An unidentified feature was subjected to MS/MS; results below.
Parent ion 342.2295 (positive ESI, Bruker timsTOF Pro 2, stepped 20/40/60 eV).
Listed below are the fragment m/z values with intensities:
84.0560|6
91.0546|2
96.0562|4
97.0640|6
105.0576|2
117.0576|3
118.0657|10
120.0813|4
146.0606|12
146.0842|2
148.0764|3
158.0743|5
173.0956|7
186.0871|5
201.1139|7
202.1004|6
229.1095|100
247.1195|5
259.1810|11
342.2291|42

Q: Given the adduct [M+H]+, what is the neutral mass? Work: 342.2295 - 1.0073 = 341.2222 Da.
Candidate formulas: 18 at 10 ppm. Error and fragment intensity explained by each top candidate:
C19H27N5O +1.9 ppm, 92%
C17H32N3O2P -2.9 ppm, 77%
C14H27F4N5 +5.8 ppm, 69%
Formula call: C19H27N5O | +1.9 ppm | RDBE 9
Candidate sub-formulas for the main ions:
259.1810 C16H23N2O+, loss of C3H5N3
229.1095 C12H13N4O+, loss of C7H15N
201.1139 C11H13N4+, loss of C8H15NO
173.0956 C12H13O+, loss of C7H15N5
146.0606 C9H8NO+, loss of C10H20N4
118.0657 C8H8N+, loss of C11H20N4O
84.0560 C3H6N3+, loss of C16H22N2O
Substructure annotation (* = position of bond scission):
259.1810 *CNc1cc(C(=O)N2CC(C)CC(C)C2)ccc1C
229.1095 *C(=O)c1ccc(C)c(NCc2ncnn2C)c1
201.1139 *c1ccc(C)c(NCc2ncnn2C)c1
146.0606 *CNc1cc(C(*)=O)ccc1C
It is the C19H27N5O compound drawn as Cc1ccc(C(=O)N2CC(C)CC(C)C2)cc1NCc1ncnn1C.
Can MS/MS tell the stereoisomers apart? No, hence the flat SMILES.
